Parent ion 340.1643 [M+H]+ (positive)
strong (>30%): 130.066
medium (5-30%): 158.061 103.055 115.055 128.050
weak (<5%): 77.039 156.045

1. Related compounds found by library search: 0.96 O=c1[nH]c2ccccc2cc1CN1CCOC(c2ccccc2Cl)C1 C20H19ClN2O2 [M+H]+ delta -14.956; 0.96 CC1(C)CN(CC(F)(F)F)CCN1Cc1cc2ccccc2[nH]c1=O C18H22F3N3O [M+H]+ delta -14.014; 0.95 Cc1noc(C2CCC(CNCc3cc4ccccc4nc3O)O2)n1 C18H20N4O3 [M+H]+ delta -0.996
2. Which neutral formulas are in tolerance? C11H25N5O5S (-1.8 ppm), C12H26FN5OS2 (+2.2 ppm), C17H20F3N3O (+3.5 ppm), C14H27ClFN3OS (+6.7 ppm), C14H21N5O5 (+8.1 ppm); 42 CHNOPSFCl formulas within 10 ppm
3. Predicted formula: C17H20F3N3O
4. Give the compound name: 3-[({[1-(2,2,2-trifluoroethyl)pyrrolidin-3-yl]methyl}amino)methyl]quinolin-2-ol
5. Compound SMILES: Oc1nc2ccccc2cc1CNCC1CCN(CC(F)(F)F)C1
6. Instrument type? Bruker timsTOF Pro 2
7. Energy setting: 60 eV
8. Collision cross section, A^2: 173.4
